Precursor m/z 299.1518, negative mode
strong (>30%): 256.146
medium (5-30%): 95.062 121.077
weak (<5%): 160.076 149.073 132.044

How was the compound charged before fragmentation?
[M-H]-
Formula:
C16H20N4O2
Which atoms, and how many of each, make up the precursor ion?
C16H19N4O2-
Interpreted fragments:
256.146 C15H18N3O-; 160.076 C10H10NO-; 149.073 C8H9N2O-; 121.077 C7H9N2-; 95.062 C5H7N2-
Name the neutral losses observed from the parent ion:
CHNO (isocyanic acid) to 256.146
Sum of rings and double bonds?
9
Give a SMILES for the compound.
c1ccccc1C(NC(=O)C(C)n1nc(C)cc1C)C(N)=O
Q: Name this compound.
N-[carbamoyl(phenyl)methyl]-2-(3,5-dimethyl-1H-pyrazol-1-yl)propanamide
Instrument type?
Bruker timsTOF Pro 2
Which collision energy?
20 eV
Collision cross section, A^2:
174.1
